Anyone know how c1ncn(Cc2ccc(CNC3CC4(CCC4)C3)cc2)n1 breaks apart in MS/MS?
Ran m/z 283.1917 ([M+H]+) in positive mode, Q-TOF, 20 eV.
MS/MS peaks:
67.0544 <11> [C5H7+]
91.0543 <2> [C7H7+]
93.0702 <7> [C7H9+]
95.0858 <41> [C7H11+]
118.0656 <9> [C8H8N+]
120.0814 <40> [C8H10N+]
164.1200 <3>
172.0879 <100> [C10H10N3+]
189.1142 <47> [C10H13N4+]
214.1596 <10> [C15H20N+]
283.1924 <50> [C17H23N4+]
Ion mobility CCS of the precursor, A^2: 180.0
